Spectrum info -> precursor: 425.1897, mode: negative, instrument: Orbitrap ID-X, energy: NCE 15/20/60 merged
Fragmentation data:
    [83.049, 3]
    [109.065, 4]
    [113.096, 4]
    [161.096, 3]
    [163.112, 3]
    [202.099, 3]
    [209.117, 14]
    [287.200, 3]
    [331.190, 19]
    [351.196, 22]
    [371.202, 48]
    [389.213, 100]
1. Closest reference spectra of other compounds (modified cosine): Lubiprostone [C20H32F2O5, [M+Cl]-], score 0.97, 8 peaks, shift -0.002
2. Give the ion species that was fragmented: [M+Cl]-
3. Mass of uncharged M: 390.2218
4. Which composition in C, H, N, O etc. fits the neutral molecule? C20H32F2O5
5. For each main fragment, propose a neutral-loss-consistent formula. 389.213 C20H31F2O5-; 371.202 C20H29F2O4-; 331.190 C20H27O4-
6. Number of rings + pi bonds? 4
7. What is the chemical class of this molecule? Lipids and lipid-like molecules > Fatty Acyls > Eicosanoids
8. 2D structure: CCCCC(F)(F)C(=O)CCC1C(O)CC(=O)C1CCCCCCC(=O)O
9. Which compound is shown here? Prostan-1-oic acid, 16,16-difluoro-11-hydroxy-9,15-dioxo-, (11alpha)-
